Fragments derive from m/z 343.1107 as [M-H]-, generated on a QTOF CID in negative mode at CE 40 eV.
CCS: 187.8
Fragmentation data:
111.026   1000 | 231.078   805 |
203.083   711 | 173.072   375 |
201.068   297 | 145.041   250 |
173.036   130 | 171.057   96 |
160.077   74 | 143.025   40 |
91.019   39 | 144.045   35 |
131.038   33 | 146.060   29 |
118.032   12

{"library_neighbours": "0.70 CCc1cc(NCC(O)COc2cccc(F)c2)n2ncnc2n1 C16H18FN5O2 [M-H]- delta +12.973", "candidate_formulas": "C18H17FN2O4 (+2.2 ppm), C16H22FO5P (-2.7 ppm), C14H22ClN4O2P (+3.2 ppm), C10H19ClF6N4 (-6.6 ppm), C13H26ClO6P (+7.0 ppm); 84 CHNOPSFCl formulas within 10 ppm", "formula": "C18H17FN2O4", "smiles": "CC(COc1cccc(F)c1)NC(=O)c1cccc2c1OCC(=O)N2"}
